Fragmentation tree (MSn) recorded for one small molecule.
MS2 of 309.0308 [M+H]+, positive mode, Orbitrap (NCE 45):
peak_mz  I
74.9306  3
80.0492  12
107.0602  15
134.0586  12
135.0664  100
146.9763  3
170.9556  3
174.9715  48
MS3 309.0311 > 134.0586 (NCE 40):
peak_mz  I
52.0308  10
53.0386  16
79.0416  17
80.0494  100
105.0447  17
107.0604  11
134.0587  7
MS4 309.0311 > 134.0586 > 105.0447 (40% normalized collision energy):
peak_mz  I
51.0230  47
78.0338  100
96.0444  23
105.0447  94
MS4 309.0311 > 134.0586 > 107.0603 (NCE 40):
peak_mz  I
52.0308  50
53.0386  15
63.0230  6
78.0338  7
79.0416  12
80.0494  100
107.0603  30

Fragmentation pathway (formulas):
C13H11Cl2N4O+ -(C7H5Cl2O)-> C6H6N4+ -(HN2)-> C6H5N2+
Molecular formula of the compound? C13H10Cl2N4O
Can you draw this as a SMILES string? Oc1c(Cl)cc(Cl)cc1CNc1ccc2n[nH]nc2c1
